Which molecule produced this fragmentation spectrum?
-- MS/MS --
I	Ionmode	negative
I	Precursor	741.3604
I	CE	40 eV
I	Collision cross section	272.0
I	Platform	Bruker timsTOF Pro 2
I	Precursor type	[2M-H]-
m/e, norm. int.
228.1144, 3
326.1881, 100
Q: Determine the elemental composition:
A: C20H25N3O4
Q: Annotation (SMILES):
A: CC(C)(C)C(C(=O)O)C(=O)N1CCN(C(=O)c2cc3ccccc3[nH]2)CC1
